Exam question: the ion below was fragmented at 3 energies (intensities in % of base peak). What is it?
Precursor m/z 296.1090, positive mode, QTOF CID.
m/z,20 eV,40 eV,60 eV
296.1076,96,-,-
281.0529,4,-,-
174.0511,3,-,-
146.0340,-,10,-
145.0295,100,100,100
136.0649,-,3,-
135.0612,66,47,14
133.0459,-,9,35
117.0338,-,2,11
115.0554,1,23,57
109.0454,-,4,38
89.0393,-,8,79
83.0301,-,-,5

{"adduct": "[M+H-H2O]+", "fragments": "145.0295 C9H5O2+, 135.0612 C9H8F+, 133.0459 C9H6F+, 117.0338 C8H5O+, 109.0454 C7H6F+", "formula": "C18H16FNO3", "smiles": "Fc1ccc(C(CO)CNC(=O)c2coc3ccccc23)cc1"}
